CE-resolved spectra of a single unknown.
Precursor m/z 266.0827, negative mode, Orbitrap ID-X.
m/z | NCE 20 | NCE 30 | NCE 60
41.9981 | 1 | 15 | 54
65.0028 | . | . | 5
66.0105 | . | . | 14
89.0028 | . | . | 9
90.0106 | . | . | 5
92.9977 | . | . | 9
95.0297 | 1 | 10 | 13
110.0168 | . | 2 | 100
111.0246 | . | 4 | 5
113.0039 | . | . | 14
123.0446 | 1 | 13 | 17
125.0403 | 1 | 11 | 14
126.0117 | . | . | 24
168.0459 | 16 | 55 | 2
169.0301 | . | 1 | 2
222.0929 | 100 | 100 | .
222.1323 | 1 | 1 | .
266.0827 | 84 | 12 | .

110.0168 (C6H3FO-) becomes the base peak at high energy, while 222.0929 (C12H13FNO2-) holds that role at low energy.
1. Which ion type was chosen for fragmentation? [M-H]-
2. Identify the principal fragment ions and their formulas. 222.0929 C12H13FNO2-, 125.0403 C7H6FO-, 110.0168 C6H3FO-, 95.0297 C6H4F-, 66.0105 C4H2O-, 41.9981 CNO-
3. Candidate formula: C13H14FNO4
4. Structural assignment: COc1cc(C(=O)N2CCC(C(=O)O)C2)ccc1F
